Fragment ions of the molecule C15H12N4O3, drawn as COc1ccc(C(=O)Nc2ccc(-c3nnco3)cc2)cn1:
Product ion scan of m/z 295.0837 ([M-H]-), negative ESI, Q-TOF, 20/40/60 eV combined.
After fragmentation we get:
s [>30%]: 295.0838 [C15H11N4O3-]; 252.0780; 236.0472 | m [5-30%]: 208.0520; 143.0256 [C8H3N2O-] | w [<5%]: 108.0457 [C6H6NO-]; 76.0195 [C5H2N-]
